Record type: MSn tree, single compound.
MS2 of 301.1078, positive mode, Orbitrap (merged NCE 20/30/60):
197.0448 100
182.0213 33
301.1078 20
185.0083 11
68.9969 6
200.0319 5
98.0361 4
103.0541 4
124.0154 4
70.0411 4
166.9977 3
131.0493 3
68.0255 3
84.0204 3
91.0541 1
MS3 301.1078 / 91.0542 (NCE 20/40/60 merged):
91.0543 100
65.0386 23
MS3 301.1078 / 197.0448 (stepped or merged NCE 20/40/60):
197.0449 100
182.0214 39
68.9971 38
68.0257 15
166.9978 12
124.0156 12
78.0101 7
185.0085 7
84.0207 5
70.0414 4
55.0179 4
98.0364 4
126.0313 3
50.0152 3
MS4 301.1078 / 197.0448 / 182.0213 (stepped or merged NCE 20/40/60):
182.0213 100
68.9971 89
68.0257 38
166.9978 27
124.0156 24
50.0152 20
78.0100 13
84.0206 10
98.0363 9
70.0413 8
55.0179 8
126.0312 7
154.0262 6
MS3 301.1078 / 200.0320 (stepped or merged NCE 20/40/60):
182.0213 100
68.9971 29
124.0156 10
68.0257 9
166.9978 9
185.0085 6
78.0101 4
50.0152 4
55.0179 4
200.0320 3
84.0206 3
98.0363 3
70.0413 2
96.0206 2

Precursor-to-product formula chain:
C17H17O5+, minus C8H8 gives C9H9O5+, minus CH3 gives C8H6O5+
ADDUCT: [M+H]+
FORMULA: C17H16O5
SMILES: COc1cc(O)c(O)c(OC)c1C(=O)C=Cc1ccccc1
NAME: (E)-1-(3,4-dihydroxy-2,6-dimethoxyphenyl)-3-phenylprop-2-en-1-one
